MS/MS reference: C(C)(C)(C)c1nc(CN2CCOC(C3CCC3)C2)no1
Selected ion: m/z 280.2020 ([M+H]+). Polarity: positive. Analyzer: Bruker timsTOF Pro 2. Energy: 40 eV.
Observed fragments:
strong (>30%): 86.0603 126.0920 154.1233
medium (5-30%): 70.0653 79.0542 81.0699 112.0760 124.1130
